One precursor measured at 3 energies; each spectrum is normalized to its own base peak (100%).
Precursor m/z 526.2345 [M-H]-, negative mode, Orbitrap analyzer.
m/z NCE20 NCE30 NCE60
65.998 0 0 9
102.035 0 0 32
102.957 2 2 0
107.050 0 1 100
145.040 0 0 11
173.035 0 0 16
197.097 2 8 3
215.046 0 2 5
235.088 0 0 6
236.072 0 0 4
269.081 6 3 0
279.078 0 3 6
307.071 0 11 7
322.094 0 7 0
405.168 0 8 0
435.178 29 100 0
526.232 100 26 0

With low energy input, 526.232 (C31H32N3O5-) is the prominent product ion; with high energy input, 107.050 (C7H7O-) is.
1. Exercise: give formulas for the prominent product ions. 435.178 C24H25N3O5-; 307.071 C17H11N2O4-; 173.035 C9H5N2O2-; 145.040 C8H5N2O-; 107.050 C7H7O-; 102.035 C7H4N-
2. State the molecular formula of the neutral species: C31H33N3O5
3. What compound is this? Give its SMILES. Cc1cc(C(O)=C2C(=O)C(=O)N(CCCN3CCOCC3)C2c2ccncc2)ccc1OCc1ccccc1
